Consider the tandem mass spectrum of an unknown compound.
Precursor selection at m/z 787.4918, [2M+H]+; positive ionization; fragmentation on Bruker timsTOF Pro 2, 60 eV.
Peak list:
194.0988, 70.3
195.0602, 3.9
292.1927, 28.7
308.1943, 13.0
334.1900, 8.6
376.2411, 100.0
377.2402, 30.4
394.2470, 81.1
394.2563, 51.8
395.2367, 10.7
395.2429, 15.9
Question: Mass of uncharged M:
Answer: 393.2428
Question: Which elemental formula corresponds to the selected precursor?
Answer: C42H65F2N6O6+
Question: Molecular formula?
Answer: C21H32FN3O3
Question: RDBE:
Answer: 7
Question: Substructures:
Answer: amide, alcohol, tertiary amine, benzene ring, piperidine, morpholine, aryl fluoride
Question: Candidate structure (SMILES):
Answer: CC(C)N1CCC(O)(CNC(=O)C(c2ccccc2F)N2CCOCC2)CC1
Question: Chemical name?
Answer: 2-(2-fluorophenyl)-N-{[4-hydroxy-1-(propan-2-yl)piperidin-4-yl]methyl}-2-(morpholin-4-yl)acetamide
